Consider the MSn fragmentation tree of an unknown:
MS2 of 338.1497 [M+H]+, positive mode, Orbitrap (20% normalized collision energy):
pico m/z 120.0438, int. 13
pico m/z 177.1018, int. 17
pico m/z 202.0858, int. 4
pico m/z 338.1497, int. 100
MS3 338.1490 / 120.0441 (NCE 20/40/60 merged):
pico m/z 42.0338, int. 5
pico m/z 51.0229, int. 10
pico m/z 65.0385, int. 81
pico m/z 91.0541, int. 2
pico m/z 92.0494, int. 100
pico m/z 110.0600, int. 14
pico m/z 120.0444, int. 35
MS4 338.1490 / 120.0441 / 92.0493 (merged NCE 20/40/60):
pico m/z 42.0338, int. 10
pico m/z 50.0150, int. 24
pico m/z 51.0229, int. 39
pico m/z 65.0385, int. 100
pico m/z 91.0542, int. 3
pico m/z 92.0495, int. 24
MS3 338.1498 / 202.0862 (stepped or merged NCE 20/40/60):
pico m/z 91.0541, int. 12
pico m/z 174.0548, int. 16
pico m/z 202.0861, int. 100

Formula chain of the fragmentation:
C19H20N3O3+, minus C12H14N2O2 gives C7H6NO+, minus CO gives C6H6N+
C19H20N3O3+, minus C7H8N2O gives C12H12NO2+
Q: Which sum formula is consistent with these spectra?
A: C19H19N3O3
Q: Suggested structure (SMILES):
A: Cc1ccc(C(=O)NCCCNc2cc(=O)oc3ccccc23)cn1
Q: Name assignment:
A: 6-methyl-N-{3-[(2-oxo-2H-chromen-4-yl)amino]propyl}nicotinamide
